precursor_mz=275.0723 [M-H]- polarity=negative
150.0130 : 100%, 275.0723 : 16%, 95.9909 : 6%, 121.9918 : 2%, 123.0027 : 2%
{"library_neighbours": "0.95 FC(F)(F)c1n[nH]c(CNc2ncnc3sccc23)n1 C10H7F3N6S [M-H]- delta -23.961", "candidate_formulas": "C11H12N6OS (+0.9 ppm), C10H14ClFN4O2 (+2.3 ppm), C16H14F2S (+4.2 ppm), C10H17ClN4OS (-5.7 ppm); 40 CHNOPSFCl formulas within 10 ppm", "formula": "C11H12N6OS", "precursor_ion": "C11H11N6OS-", "rdbe": "9", "smiles": "COCc1nnc(CNc2ncnc3sccc23)[nH]1", "instrument": "Bruker timsTOF Pro 2", "collision_energy": "stepped 20/40/60 eV", "ccs": "184.1"}
